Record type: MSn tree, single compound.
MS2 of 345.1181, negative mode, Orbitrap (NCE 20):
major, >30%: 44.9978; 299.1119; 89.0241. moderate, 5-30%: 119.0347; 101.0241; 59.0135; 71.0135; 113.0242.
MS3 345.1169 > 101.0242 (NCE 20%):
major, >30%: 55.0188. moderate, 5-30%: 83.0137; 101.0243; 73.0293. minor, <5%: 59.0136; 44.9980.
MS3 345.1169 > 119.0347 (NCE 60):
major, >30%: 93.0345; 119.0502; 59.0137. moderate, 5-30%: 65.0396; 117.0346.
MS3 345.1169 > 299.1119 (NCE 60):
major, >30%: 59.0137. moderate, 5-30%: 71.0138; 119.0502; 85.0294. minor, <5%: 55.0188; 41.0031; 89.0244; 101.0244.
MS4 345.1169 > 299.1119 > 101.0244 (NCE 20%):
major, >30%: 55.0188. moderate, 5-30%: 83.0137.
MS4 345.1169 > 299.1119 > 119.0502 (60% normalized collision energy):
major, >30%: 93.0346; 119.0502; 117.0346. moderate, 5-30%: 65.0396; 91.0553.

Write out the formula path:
C15H21O9- -(C11H16O6)-> C4H5O3-
C15H21O9- -(C11H14O5)-> C4H7O4-
C15H21O9- -(CH2O2)-> C14H19O7- -(C10H14O4)-> C4H5O3-
C15H21O9- -(CH2O2)-> C14H19O7- -(C6H12O6)-> C8H7O-
1. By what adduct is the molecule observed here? [M+HCOO]-
2. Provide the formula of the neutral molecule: C14H20O7
3. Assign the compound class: Carbohydrates and carbohydrate conjugates
4. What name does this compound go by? Salidroside
5. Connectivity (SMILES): O(CCc1ccc(O)cc1)C1OC(CO)C(O)C(O)C1O
